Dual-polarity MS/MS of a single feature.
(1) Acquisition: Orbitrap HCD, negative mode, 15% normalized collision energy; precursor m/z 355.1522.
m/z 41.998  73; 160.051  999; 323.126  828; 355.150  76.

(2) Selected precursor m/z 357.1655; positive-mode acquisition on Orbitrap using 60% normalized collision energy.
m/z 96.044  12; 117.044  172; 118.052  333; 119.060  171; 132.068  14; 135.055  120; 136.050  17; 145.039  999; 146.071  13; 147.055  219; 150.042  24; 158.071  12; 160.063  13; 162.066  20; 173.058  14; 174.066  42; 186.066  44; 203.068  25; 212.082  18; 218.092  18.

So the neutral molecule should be 356.1595 from 355.1522 as [M-H]-; 356.1582 from 357.1655 as [M+H]+.
1. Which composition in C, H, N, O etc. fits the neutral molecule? C17H20N6O3
2. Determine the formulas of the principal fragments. from the [M+H]+ precursor, 147.055 C8H7N2O+; 145.039 C8H5N2O+; 119.060 C7H7N2+; 118.052 C7H6N2+; 117.044 C7H5N2+
3. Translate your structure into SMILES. CCn1c(C2CC(OC)CN2C(=O)c2ccc3nccn3c2)n[nH]c1=O
